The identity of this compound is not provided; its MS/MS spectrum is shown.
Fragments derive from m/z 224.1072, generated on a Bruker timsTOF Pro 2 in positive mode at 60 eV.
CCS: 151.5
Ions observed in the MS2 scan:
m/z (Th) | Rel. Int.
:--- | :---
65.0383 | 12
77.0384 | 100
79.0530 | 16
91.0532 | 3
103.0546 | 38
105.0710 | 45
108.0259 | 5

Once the [M+H-NH3]+ adduct is accounted for, M = 224.1072 + 16.0193 = 240.1265 Da.
Mass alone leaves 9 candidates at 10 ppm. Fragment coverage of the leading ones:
C7H18ClFN6 -0.3 ppm, 38%
C15H16N2O +0.9 ppm, 98%
C12H17FN2O2 -3.9 ppm, 100%
C8H13FN8 +7.3 ppm, 100%
Fragments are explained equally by C15H16N2O and C8H13FN8; identified formula C15H16N2O (+0.9 ppm, RDBE 9).
Interpreting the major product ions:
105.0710 C8H9+, loss of C7H5NO
103.0546 C8H7+, loss of C7H7NO
91.0532 C7H7+, loss of C8H7NO; benzyl/tropylium
79.0530 C6H7+, loss of C9H7NO
77.0384 C6H5+, loss of C9H9NO; phenyl
Fragment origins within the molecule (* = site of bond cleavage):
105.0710 *Cc1ccccc1C
103.0546 *Cc1ccccc1C
91.0532 *c1ccccc1C
Solution: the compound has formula C15H16N2O and SMILES c1(C(N)=O)ccc(NCc2ccccc2C)cc1.
